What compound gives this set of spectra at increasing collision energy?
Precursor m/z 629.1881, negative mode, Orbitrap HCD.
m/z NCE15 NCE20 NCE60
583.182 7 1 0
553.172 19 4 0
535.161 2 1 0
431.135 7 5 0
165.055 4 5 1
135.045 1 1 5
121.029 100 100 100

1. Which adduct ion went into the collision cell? [M+HCOO]-
2. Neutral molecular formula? C30H32O12
3. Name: Benzoylpaeoniflorin
4. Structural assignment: CC12CC3(O)OC(O1)C1(COC(=O)c4ccccc4)C3CC21OC1OC(COC(=O)c2ccccc2)C(O)C(O)C1O
5. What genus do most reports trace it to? Paeonia
